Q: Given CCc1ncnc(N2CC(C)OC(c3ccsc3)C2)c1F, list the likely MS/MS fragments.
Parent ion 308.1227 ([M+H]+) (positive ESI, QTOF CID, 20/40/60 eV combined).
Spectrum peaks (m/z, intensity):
308.124 100
155.098 21
182.109 21
140.074 9
162.103 8
142.078 5
147.079 4
112.045 4
167.086 4
154.079 4
100.043 3
